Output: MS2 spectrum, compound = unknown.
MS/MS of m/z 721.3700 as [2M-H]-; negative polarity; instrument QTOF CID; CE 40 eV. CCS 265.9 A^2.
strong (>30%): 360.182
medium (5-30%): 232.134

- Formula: C20H27NO5
- Best-matching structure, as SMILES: O=C(O)CN(C(=O)c1cccc(OC2CCCCC2)c1)C1CCOCC1
